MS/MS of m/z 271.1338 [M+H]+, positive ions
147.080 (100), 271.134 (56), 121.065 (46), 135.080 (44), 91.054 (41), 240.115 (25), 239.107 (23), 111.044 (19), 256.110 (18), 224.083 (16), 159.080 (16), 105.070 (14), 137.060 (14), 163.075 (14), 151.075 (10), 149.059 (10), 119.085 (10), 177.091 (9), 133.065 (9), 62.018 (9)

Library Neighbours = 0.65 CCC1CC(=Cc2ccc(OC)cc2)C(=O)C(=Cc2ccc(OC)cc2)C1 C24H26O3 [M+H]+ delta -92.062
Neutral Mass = 270.1256
Candidate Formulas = C8H20FN4O3P (+3.0 ppm), C7H19FN6O2S (-3.3 ppm), C17H18O3 (+3.4 ppm); 11 CHNOPSFCl formulas within 5 ppm
Formula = C17H18O3
Class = Phenylpropanoids and polyketides > Stilbenes
Np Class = Shikimates and Phenylpropanoids / Stilbenoids
Smiles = c1cc(C=Cc2cc(OC)cc(OC)c2)ccc1OC
Reported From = Virola elongata, Streptomyces avermitilis
Instrument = Orbitrap ID-X
Collision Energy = NCE 30%
